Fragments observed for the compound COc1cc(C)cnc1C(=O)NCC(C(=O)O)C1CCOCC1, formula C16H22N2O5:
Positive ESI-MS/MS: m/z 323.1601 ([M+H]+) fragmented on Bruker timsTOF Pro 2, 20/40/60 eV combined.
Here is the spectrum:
92.050 : 1.00 [C6H6N+] | 323.161 : 0.78 [C16H23N2O5+] | 150.055 : 0.61 [C8H8NO2+] | 95.050 : 0.33 [C6H7O+]
139.076 : 0.30 [C8H11O2+] | 122.061 : 0.25 [C7H8NO+] | 305.150 : 0.18 [C16H21N2O4+] | 179.082 : 0.11 [C9H11N2O2+]
65.039 : 0.05 [C5H5+] | 168.066 : 0.05 [C8H10NO3+] | 95.086 : 0.04 [C7H11+] | 167.082 : 0.03 [C8H11N2O2+]
157.087 : 0.03 [C8H13O3+] | 149.072 : 0.03 [C8H9N2O+] | 97.065 : 0.02 [C6H9O+] | 93.070 : 0.02 [C7H9+]
Ion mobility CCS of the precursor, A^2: 177.0
